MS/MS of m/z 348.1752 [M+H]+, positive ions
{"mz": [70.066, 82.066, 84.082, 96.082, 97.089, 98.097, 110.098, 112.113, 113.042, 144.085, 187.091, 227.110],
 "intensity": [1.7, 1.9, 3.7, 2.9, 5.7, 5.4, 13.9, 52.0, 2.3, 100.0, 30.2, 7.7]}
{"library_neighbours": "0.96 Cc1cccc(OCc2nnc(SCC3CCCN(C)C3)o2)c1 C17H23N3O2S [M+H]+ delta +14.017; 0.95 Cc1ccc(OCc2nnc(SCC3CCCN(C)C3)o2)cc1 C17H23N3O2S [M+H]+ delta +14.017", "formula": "C18H25N3O2S", "fragments": "187.091 C8H15N2OS+, 144.085 C7H14NS+, 112.113 C7H14N+, 110.098 C7H12N+, 97.089 C6H11N+", "rdbe": "8", "smiles": "Cc1ccc(C)c(OCc2nnc(SCC3CCCN(C)C3)o2)c1", "name": "3-[({5-[(2,5-dimethylphenoxy)methyl]-1,3,4-oxadiazol-2-yl}sulfanyl)methyl]-1-methylpiperidine", "instrument": "Bruker timsTOF Pro 2", "collision_energy": "40 eV", "ccs": "173.5"}
